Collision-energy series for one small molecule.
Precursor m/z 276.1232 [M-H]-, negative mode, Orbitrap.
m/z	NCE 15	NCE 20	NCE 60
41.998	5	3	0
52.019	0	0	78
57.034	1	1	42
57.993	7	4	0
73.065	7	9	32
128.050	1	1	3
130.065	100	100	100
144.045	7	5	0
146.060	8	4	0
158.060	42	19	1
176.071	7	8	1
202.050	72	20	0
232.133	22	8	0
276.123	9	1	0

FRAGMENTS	232.133 C14H18NO2-; 202.050 C11H8NO3-; 158.060 C10H8NO-; 130.065 C9H8N-; 73.065 C4H9O-; 57.034 C3H5O-; 52.019 C3H2N-
FORMULA	C15H19NO4
SMILES	CC(C)(C)OC(=O)NC1(C(=O)O)CCc2ccccc21
